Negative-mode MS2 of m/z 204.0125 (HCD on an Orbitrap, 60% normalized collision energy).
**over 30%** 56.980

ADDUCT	[M-H]-
FORMULA	C10H7NO2S
SMILES	O=C(O)c1cc(-c2ccccc2)ns1
